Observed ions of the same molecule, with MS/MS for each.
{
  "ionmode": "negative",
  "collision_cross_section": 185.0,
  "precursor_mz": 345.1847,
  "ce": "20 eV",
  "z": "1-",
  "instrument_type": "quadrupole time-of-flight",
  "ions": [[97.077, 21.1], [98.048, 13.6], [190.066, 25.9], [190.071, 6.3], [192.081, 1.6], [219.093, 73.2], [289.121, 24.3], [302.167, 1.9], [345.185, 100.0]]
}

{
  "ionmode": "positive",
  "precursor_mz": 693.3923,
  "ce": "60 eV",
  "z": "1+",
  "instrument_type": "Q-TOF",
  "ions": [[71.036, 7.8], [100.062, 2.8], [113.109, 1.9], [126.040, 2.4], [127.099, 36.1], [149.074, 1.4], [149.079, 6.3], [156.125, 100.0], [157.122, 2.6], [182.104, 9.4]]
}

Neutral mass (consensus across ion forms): 346.1920 from 345.1847 as [M-H]-; 346.1925 from 693.3923 as [2M+H]+
1. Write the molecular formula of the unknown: C17H23FN6O
2. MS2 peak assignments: from the [M-H]- precursor, 219.093 C12H12FN2O-; 98.048 C2H4N5-; 97.077 C5H9N2-
3. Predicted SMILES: CCCCn1nnnc1CNC(=O)NCC1(c2cccc(F)c2)CC1
4. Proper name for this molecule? 1-[(1-butyl-1H-1,2,3,4-tetrazol-5-yl)methyl]-3-{[1-(3-fluorophenyl)cyclopropyl]methyl}urea
